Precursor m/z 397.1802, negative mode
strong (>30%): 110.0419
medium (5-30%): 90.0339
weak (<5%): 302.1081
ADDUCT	[M-H]-
NEUTRAL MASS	398.1867
FORMULA	C20H23FN6O2
GROUPS	tertiary amine; urea; benzene ring; pyrrolidine; pyrazole; aryl fluoride
SMILES	Cc1c(-c2cc(CN3CCC(NC(=O)Nc4ccc(F)cc4)C3)on2)cnn1C
INSTRUMENT	Bruker timsTOF Pro 2
COLLISION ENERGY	60 eV
CCS	192.9
